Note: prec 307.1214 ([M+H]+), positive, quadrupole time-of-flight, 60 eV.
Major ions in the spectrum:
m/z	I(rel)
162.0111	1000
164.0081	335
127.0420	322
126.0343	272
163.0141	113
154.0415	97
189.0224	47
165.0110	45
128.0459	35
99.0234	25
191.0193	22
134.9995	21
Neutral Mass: 306.1135
Formula: C16H19ClN2O2
Smiles: CC(C)CC(CO)NC(=O)c1cc(Cl)c2ccccc2n1
Name: 4-chloro-N-(1-hydroxy-4-methylpentan-2-yl)quinoline-2-carboxamide
